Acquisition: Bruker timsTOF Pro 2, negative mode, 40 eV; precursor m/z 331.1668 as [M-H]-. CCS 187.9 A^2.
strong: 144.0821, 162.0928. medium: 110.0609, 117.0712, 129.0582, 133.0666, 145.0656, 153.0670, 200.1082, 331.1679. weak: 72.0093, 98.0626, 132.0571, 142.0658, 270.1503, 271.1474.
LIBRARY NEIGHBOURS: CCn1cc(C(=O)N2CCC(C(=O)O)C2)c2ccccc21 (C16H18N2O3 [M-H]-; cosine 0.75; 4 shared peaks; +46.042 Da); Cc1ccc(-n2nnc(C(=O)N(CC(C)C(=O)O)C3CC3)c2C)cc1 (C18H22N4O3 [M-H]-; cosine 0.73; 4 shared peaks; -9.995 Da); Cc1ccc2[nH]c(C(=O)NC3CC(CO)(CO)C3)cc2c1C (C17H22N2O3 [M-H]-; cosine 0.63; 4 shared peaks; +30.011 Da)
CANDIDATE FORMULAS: C18H30ClFS (0.0 ppm), C18H24N2O4 (+1.4 ppm), C16H26F2N2OS (+2.1 ppm), C12H25N6O3P (+4.5 ppm), C8H26Cl2N10 (+6.6 ppm); 34 CHNOPSFCl formulas within 10 ppm
FORMULA: C18H24N2O4
GROUPS: carboxylic acid, amide, methoxy, secondary amine, benzene ring, piperidine
SMILES: COc1ccccc1C1(CNC(=O)C2CCC(C(=O)O)NC2)CC1
